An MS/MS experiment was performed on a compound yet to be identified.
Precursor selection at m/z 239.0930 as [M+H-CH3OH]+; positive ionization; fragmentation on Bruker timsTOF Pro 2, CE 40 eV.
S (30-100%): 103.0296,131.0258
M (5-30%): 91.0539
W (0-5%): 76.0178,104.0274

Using [M+H-CH3OH]+, the arithmetic 239.0930 + 31.0189 gives 270.1119 Da for M.
22 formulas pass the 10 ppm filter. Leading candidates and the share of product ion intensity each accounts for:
C14H14N4O2 +1.0 ppm, 100%
C11H15FN4O3 -3.3 ppm, 100%
C12H19N2O3P -5.1 ppm, 100%
Fragment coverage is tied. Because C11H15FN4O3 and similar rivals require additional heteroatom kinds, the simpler C14H14N4O2 is chosen (+1.0 ppm; RDBE 10).
So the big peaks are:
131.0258 C7H3N2O+, loss of C6H8N2
103.0296 C6H3N2+, loss of C7H8N2O
Proposed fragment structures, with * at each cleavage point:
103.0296 *c1ccc(C#N)nc1
What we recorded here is 5-[3-(1-cyclopropyl-1-methoxyethyl)-1,2,4-oxadiazol-5-yl]pyridine-2-carbonitrile, with formula C14H14N4O2 and SMILES COC(C)(c1noc(-c2ccc(C#N)nc2)n1)C1CC1.
